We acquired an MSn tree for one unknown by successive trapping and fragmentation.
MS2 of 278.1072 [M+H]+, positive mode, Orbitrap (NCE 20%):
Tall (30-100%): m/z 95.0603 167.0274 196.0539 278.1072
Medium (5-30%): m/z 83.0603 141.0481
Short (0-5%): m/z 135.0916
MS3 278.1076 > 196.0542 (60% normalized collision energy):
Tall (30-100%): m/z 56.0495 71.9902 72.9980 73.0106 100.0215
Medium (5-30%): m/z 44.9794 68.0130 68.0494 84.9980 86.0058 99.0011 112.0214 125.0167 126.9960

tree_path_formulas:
C12H16N5OS+ -(C4H6N2)-> C8H10N3OS+
FORMULA	C12H15N5OS
SMILES	Cn1nccc1CNC(=O)c1cnc(NC2CC2)s1
